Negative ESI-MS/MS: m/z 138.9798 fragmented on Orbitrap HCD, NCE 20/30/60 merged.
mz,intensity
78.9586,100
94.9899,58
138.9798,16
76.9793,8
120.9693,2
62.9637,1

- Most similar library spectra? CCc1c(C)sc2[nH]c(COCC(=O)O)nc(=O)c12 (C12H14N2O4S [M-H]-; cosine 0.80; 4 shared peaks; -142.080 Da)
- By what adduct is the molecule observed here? [M-H]-
- Enter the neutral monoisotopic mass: 139.9875
- Determine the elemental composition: C2H5O5P
- Peak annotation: 94.9899 CH4O3P-; 78.9586 O3P-; 76.9793 CH2O2P-
- DBE: 1
- Molecular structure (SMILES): O=C(O)CP(=O)(O)O
- Annotated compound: Phosphonoacetic acid
